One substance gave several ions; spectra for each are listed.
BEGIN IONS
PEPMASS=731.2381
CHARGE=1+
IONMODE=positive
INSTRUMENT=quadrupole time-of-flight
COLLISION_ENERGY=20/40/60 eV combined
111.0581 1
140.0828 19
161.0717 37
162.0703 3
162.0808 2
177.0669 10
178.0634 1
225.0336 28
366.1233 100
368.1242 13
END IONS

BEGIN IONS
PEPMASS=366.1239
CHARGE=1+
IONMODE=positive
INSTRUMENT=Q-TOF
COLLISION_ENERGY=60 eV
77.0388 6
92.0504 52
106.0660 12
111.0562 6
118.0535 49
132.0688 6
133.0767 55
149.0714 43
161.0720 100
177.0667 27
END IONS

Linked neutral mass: 365.1154 from 731.2381 as [2M+H]+, 365.1166 from 366.1239 as [M+H]+
1. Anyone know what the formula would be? C15H19N5O4S
2. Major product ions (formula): from the [2M+H]+ precursor, 366.1233 C15H20N5O4S+; 162.0703 C5H12N3OS+; 161.0717 C9H9N2O+; 140.0828 C6H10N3O+
3. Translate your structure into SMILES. c1(S(=O)(=O)N2CCN3C(=O)NCC3C2)ccc2c(c1)n(C)c(=O)n2C
4. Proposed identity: 1,3-dimethyl-5-({3-oxo-octahydroimidazo[1,5-a]pyrazin-7-yl}sulfonyl)-2,3-dihydro-1H-1,3-benzodiazol-2-one
